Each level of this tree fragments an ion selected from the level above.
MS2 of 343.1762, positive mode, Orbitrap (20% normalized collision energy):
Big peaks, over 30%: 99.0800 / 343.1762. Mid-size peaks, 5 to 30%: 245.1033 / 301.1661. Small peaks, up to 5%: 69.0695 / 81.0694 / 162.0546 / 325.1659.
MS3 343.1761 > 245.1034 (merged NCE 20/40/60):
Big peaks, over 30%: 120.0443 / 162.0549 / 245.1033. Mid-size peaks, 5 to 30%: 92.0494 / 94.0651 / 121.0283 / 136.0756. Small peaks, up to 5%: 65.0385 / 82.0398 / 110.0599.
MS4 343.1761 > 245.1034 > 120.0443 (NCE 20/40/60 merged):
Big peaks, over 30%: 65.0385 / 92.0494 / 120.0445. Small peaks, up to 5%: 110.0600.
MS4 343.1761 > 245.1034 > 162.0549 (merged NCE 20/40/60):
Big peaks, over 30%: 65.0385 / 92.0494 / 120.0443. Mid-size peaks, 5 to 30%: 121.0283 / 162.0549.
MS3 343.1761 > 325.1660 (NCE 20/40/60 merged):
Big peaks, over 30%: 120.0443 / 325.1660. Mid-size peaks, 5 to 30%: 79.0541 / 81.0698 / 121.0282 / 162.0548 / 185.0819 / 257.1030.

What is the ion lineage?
C18H23N4O3+ -(C6H10O)-> C12H13N4O2+ -(C5H7N3O)-> C7H6NO+
C18H23N4O3+ -(C6H10O)-> C12H13N4O2+ -(C3H5N3)-> C9H8NO2+
C18H23N4O3+ -(H2O)-> C18H21N4O2+
{"adduct": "[M+H]+", "formula": "C18H22N4O3", "smiles": "CC(=O)Nc1ccc(C(=O)Nc2cnn(CC3CCOCC3)c2)cc1"}
